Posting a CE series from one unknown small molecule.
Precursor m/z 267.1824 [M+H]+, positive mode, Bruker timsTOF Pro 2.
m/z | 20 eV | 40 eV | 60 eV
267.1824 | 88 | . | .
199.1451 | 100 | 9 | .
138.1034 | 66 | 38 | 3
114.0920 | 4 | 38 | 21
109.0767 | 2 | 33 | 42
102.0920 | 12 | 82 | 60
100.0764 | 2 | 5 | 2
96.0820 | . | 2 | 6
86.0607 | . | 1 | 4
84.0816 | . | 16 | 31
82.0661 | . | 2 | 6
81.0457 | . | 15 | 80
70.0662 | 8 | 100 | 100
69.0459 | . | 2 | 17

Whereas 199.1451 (C10H19N2O2+) is the most intense fragment under gentle conditions, 70.0662 (C4H8N+) prevails under harsh ones.
fragments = 199.1451 C10H19N2O2+; 138.1034 C7H12N3+; 114.0920 C6H12NO+; 109.0767 C6H9N2+; 102.0920 C5H12NO+; 84.0816 C5H10N+; 81.0457 C4H5N2+; 70.0662 C4H8N+
formula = C13H22N4O2
smiles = CC(Cn1cccn1)NCC(=O)N1CCOC(C)C1
